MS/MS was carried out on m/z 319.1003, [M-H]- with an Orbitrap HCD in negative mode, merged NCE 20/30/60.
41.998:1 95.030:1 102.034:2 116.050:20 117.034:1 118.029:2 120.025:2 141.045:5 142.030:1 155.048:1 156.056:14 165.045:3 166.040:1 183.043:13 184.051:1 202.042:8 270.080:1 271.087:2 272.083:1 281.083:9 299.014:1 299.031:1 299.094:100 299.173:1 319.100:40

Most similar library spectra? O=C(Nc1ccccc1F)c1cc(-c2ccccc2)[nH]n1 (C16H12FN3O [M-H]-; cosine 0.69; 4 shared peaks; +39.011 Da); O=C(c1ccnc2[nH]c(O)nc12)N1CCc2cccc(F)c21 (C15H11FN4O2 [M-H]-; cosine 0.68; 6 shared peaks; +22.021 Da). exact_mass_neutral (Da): 320.1073. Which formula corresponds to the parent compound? C18H13FN4O. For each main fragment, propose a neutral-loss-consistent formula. 299.094 C18H11N4O-, 156.056 C9H6N3-, 116.050 C8H6N-. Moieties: amide; nitrile; benzene ring; pyrazole; aryl fluoride. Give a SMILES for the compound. Cc1c(C#N)cccc1C(=O)Nc1cn[nH]c1-c1ccccc1F.
